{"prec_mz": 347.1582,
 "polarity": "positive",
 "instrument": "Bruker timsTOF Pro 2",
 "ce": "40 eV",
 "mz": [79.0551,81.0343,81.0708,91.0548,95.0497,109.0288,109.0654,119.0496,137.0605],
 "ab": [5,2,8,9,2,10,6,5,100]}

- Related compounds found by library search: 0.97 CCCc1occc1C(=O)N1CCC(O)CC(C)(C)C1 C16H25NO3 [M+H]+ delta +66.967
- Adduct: [M+H]+
- Which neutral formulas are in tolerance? C16H21F3N2O3 (+1.4 ppm), C22H22N2S (+1.6 ppm), C10H23FN4O8 (+2.7 ppm), C20H24FO2P (+3.3 ppm), C10H22F3N6O2P (+4.4 ppm); 66 CHNOPSFCl formulas within 10 ppm
- Formula: C16H21F3N2O3
- Write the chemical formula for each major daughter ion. 119.0496 C8H7O+, 109.0288 C6H5O2+, 91.0548 C7H7+, 81.0708 C6H9+
- If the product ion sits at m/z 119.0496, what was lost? C8H15F3N2O2
- Annotated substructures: amide, piperidine, furan, trifluoromethyl
- Molecular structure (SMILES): CCCc1occc1C(=O)N1CC(NC(C)=O)CCC1C(F)(F)F
- Name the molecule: N-[1-(2-propylfuran-3-carbonyl)-6-(trifluoromethyl)piperidin-3-yl]acetamide
